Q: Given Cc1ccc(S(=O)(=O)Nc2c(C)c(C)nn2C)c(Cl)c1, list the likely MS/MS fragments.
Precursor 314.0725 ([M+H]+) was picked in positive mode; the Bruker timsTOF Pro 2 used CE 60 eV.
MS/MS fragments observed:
[80.0497, 4]|[83.0607, 16]|[95.0606, 2]|[97.0764, 10]|[107.0607, 10]|[124.0871, 100]
